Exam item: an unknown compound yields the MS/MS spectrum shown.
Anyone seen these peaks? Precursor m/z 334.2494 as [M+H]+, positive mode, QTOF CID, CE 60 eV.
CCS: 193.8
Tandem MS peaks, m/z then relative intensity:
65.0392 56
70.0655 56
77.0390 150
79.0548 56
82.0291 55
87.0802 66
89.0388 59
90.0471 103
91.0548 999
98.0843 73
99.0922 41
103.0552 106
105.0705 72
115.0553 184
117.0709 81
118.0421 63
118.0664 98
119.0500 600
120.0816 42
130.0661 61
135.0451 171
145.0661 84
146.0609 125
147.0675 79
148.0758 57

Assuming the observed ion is [M+H]+, M is 334.2494 - 1.0073 = 333.2421 Da.
10 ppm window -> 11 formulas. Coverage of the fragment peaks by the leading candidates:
C19H31N3O2 +1.5 ppm, 98%
C14H32ClN7 +4.1 ppm, 36%
C14H29F2N7 -9.4 ppm, 19%
C15H27N9 +9.5 ppm, 74%
Result: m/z 119.0500 explained (C8H7O+, C19H31N3O2); not explained (C15H27N9).
C19H31N3O2 is favoured by the fragmentation data (+1.5 ppm; RDBE 6).
Which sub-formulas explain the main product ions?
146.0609 C9H8NO+, loss of C10H24N2O
119.0500 C8H7O+, loss of C11H25N3O
115.0553 C9H7+, loss of C10H25N3O2
103.0552 C8H7+, loss of C11H25N3O2
91.0548 C7H7+, loss of C12H25N3O2; benzyl/tropylium
90.0471 C7H6+, loss of C12H26N3O2
77.0390 C6H5+, loss of C13H27N3O2; phenyl
Annotation: CC(C)C(C)(O)CNC(=O)c1cccc(CN2CCN(C)CC2)c1, C19H31N3O2
